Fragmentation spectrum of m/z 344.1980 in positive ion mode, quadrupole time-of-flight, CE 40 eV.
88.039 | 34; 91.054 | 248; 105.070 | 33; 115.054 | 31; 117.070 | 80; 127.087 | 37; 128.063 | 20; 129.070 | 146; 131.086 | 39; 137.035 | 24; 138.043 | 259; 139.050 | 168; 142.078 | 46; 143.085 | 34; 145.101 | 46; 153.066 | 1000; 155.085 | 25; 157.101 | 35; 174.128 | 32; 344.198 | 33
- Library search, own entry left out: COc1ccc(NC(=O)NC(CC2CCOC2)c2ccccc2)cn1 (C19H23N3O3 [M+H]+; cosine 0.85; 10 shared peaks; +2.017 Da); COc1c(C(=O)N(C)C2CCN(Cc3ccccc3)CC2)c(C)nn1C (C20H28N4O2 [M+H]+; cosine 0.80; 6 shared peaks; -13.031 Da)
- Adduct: [M+H]+
- Predicted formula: C19H25N3O3
- How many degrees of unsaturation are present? 9
- Structure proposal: COc1c(C(=O)N2CCC(c3ccccc3)C(CO)C2)c(C)nn1C
